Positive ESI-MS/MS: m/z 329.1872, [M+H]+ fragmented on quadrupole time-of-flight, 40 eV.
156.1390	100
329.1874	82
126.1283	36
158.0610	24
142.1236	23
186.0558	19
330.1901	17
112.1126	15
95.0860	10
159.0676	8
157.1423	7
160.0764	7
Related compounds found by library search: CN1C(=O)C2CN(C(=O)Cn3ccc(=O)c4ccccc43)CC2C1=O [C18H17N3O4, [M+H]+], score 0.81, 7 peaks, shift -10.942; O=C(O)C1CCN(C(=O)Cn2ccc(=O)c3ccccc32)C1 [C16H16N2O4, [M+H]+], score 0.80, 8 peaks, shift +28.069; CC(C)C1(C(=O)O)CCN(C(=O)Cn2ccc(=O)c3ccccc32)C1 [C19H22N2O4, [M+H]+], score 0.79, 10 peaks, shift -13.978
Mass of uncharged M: 328.1787
Possible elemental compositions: C12H24N8OS (+1.7 ppm), C19H24N2O3 (+3.8 ppm), C14H25ClN6O (+6.4 ppm); 37 CHNOPSFCl formulas within 10 ppm
State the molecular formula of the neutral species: C19H24N2O3
Label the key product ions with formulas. 158.0610 C10H8NO+; 156.1390 C9H18NO+; 126.1283 C8H16N+
2D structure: CCCC1(CO)CCN(C(=O)Cn2ccc(=O)c3ccccc32)C1
